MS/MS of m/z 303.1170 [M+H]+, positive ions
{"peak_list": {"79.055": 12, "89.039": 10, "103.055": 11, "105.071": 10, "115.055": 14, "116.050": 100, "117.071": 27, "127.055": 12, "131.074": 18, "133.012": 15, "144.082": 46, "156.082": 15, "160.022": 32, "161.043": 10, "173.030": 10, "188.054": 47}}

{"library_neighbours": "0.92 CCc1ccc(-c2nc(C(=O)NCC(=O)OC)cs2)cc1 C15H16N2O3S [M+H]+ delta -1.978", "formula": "C16H18N2O2S", "fragments": "188.054 C11H10NS+; 160.022 C9H6NS+; 105.071 C8H9+; 103.055 C8H7+; 79.055 C6H7+", "smiles": "CCc1ccc(-c2nc(C(=O)N3CCOCC3)cs2)cc1", "instrument": "Bruker timsTOF Pro 2", "collision_energy": "60 eV", "ccs": "173.4"}
